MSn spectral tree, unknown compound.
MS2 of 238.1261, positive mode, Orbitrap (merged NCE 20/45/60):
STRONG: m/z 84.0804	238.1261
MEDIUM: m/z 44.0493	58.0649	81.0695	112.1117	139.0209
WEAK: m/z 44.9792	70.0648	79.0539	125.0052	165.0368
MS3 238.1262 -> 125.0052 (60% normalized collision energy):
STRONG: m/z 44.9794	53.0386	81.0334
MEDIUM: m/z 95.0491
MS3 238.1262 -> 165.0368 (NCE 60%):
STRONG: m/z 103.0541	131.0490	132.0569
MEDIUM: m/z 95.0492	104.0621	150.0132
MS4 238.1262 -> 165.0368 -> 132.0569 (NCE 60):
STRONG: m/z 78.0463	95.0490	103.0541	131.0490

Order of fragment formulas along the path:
C13H20NOS+ -(C7H15N)-> C6H5OS+
C13H20NOS+ -(C4H11N)-> C9H9OS+ -(HS)-> C9H8O+
1. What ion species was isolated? [M+H]+
2. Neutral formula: C13H19NOS
3. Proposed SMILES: CN1CCCC1CCSc1ccc(O)cc1
